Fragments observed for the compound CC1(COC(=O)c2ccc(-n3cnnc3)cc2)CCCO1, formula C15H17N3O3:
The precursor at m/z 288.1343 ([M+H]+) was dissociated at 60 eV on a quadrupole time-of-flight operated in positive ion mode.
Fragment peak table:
masses <- c(190.062, 121.030, 148.040, 107.050, 65.039, 77.039, 104.050, 144.051, 135.045, 70.040, 92.050, 146.072, 119.061, 117.058, 93.035, 91.055)
heights <- c(100, 47, 43, 41, 34, 30, 21, 19, 17, 16, 15, 13, 13, 12, 10, 10)
CCS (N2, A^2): 180.1
